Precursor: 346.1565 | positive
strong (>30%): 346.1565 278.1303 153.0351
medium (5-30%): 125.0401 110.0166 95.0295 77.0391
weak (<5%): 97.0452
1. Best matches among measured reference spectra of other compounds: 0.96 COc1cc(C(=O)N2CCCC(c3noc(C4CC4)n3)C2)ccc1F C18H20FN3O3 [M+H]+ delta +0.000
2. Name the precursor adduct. [M+H]+
3. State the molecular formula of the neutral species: C18H20FN3O3
4. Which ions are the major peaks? 278.1303 C14H17FN3O2+, 153.0351 C8H6FO2+, 125.0401 C7H6FO+, 95.0295 C6H4F+, 77.0391 C6H5+
5. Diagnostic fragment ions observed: 77.0391 = phenyl
6. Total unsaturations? 10
7. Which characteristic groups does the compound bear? amide, methoxy, benzene ring, piperidine, aryl fluoride
8. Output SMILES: c1cc(OC)c(F)c(C(=O)N2CCCC(c3noc(C4CC4)n3)C2)c1
9. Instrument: Bruker timsTOF Pro 2
10. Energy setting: 20/40/60 eV combined
11. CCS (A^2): 178.0
